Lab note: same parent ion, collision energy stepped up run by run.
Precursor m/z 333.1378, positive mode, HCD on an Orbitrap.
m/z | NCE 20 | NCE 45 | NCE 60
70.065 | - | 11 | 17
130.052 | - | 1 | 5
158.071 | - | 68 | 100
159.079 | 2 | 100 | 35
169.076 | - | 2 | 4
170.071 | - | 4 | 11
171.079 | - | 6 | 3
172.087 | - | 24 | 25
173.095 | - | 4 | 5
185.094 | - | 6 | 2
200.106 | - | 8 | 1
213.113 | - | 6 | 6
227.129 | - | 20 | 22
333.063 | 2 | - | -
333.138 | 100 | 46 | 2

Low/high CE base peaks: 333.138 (C16H21N4O2S+) / 158.071 (C9H8N3+).
- How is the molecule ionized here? [M+H]+
- Determine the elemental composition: C16H20N4O2S
- Please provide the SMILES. c12ccccc1c(N1CCC(N(C)S(=O)(=O)C3CC3)C1)ncn2
